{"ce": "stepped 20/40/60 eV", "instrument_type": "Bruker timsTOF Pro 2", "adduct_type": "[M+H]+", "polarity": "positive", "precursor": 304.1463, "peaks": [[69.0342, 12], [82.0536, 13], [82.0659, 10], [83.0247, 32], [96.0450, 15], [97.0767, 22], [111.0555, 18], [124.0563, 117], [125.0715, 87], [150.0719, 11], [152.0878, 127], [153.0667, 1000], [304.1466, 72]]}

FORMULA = C16H18FN3O2
SMILES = Cc1noc(CCCC(=O)N2CCCc3cc(F)ccc32)n1
